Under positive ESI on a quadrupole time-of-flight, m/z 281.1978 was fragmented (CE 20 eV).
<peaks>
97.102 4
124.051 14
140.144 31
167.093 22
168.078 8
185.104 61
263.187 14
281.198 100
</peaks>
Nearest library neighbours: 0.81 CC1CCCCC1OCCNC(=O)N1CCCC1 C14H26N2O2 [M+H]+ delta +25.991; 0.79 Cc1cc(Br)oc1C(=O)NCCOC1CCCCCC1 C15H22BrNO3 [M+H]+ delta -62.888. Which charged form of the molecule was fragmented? [M+H]+. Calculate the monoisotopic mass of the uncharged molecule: 280.1899. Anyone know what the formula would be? C14H24N4O2. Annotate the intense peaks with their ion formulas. 185.104 C7H13N4O2+; 167.093 C7H11N4O+; 140.144 C9H18N+. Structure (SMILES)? CCn1ncc(C(=O)N(CCO)CC2CCCCC2)n1.
